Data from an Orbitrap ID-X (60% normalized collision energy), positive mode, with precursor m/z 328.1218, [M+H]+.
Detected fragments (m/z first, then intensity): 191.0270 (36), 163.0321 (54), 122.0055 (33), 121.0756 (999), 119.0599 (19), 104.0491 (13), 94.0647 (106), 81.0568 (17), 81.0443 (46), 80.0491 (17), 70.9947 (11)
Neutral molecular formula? C16H17N5OS. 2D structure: Cc1nc(-n2cccc2)sc1C(=O)NC1CCn2nccc2C1.
